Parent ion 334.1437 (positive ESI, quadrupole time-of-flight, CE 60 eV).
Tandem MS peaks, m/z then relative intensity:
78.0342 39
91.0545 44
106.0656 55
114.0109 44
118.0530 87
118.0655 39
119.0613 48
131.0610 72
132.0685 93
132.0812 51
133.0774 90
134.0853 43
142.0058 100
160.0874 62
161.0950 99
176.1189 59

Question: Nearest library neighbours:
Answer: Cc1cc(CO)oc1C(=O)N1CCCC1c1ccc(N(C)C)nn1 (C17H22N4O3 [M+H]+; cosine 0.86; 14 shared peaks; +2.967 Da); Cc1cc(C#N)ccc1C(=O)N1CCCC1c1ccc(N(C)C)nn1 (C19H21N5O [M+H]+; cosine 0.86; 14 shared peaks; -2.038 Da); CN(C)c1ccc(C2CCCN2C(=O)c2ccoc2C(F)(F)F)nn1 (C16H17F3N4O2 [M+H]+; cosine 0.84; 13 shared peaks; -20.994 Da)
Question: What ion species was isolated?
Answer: [M+H]+
Question: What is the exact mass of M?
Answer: 333.1356
Question: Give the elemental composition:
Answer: C16H20ClN5O
Question: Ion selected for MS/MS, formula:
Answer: C16H21ClN5O+
Question: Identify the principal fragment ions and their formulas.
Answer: 176.1189 C10H14N3+; 160.0874 C9H10N3+; 142.0058 C6H5ClNO+; 132.0685 C8H8N2+; 131.0610 C8H7N2+; 118.0530 C7H6N2+; 114.0109 C5H5ClN+; 78.0342 C5H4N+
Question: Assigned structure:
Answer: CN(C)c1ccc(C2CCCN2C(=O)c2cc(Cl)cn2C)nn1
